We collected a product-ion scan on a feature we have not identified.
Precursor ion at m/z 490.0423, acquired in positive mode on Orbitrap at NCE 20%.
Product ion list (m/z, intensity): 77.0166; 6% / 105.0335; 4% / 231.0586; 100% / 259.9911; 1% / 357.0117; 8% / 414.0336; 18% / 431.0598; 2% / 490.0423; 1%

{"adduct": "[M+H]+", "formula": "C21H20BrN3O4S", "smiles": "COc1cc(C2NC(=S)NC(c3ccccc3)=C2C(C)=O)cc(Br)c1OCC(N)=O"}
